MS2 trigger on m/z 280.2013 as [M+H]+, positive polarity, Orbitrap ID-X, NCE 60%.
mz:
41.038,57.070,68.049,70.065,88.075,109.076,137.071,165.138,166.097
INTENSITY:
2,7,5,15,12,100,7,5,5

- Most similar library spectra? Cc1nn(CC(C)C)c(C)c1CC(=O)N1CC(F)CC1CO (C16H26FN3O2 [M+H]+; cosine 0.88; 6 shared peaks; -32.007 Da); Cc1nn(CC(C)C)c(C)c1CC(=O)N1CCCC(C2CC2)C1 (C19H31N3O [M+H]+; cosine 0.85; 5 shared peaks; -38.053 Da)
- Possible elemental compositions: C10H26ClN7 (+0.7 ppm), C15H25N3O2 (-2.3 ppm), C8H22FN9O (+3.2 ppm), C8H25N9S (-4.8 ppm)
- what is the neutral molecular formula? C15H25N3O2
- What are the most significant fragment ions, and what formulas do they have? 109.076 C6H9N2+; 88.075 C4H10NO+; 70.065 C4H8N+
- Proposed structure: Cc1nn(CC(C)C)c(C)c1CC(=O)N1CC(C)(O)C1
